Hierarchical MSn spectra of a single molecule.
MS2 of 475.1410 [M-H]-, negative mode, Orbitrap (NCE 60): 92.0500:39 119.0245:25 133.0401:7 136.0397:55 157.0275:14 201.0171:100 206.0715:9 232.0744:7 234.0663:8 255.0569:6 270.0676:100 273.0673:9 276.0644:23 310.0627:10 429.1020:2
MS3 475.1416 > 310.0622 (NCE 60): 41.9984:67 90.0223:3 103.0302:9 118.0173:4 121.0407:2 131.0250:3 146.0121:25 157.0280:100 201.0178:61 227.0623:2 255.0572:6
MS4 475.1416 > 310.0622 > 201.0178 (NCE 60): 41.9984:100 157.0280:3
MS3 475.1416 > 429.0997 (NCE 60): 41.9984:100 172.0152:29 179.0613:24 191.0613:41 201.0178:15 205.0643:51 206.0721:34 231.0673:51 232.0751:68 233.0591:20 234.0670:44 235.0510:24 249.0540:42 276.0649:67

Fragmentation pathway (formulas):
C25H20FN4O5- -(C2H6O)-> C23H14FN4O4-
What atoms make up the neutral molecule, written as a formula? C25H21FN4O5. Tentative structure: CCOC(=O)c1ccccc1NC(=O)Cn1c(=O)n(Cc2ccc(F)cc2)c(=O)c2ncccc21.
